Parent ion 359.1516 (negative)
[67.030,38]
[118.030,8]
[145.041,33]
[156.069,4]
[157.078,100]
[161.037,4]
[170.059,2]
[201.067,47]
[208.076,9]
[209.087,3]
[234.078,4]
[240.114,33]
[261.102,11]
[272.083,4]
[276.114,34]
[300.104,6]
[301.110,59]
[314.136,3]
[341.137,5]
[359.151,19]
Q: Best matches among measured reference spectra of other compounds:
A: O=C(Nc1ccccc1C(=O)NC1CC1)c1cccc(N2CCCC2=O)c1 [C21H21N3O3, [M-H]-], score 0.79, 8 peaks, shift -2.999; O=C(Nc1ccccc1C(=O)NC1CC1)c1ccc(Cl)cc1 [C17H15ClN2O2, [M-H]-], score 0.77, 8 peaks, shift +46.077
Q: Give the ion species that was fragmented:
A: [M-H]-
Q: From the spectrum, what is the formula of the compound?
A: C21H20N4O2
Q: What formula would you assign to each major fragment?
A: 301.110 C18H13N4O-; 201.067 C11H9N2O2-; 157.078 C10H9N2-
Q: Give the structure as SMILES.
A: O=C(Nc1ccccc1C(=O)NC1CC1)c1cccc(Cn2ccnc2)c1
Q: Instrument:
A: Bruker timsTOF Pro 2
Q: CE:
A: 40 eV
Q: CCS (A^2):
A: 193.0
